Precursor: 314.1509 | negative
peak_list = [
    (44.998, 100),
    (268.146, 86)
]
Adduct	[M+HCOO]-
Formula	C16H19N3O
Fragments	268.146 C16H18N3O-
Neutral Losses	CH2O2 (formic acid from the adduct) to 268.146
Groups	alcohol, benzene ring, pyrimidine
Smiles	C1(Nc2ccnc(-c3ccccc3)n2)CCCCC1O
Instrument	Orbitrap ID-X
Collision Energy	15% (normalized)
